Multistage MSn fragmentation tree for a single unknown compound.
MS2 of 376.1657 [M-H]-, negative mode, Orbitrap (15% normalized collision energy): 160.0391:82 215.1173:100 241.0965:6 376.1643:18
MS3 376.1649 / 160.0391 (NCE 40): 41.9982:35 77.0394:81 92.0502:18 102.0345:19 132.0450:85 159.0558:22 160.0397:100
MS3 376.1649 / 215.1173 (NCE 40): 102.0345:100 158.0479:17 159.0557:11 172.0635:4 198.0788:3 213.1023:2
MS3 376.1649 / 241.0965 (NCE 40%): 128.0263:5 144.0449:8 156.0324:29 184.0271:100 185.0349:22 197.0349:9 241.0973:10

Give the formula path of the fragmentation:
C22H22N3O3-, minus C9H7NO2 gives C13H15N2O-
C22H22N3O3-, minus C8H9NO gives C14H13N2O2-
{"formula": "C22H23N3O3", "smiles": "CC(C)Cn1nc(CC(=O)NCC(=O)c2ccccc2)c2ccccc2c1=O", "name": "EiM08-38448"}
